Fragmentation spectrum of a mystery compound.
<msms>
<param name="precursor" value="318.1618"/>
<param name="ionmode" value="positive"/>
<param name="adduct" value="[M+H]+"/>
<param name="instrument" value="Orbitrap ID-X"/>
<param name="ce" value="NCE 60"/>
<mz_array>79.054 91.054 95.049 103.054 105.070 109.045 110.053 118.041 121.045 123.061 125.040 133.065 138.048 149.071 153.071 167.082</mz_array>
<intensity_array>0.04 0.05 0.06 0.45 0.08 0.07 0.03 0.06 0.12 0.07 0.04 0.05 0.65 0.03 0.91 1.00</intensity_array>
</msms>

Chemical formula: C17H20FN3O2. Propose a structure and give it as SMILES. COc1ccc(C(C)NC(=O)c2cn3c(n2)CCCC3)cc1F.
